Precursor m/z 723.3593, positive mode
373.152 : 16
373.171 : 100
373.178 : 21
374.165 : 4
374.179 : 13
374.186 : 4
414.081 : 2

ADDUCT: [2M+Na]+
FORMULA: C18H26N2O5
PRECURSOR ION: C36H52N4NaO10+
INSTRUMENT: Bruker timsTOF Pro 2
COLLISION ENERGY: 20 eV
CCS: 267.0
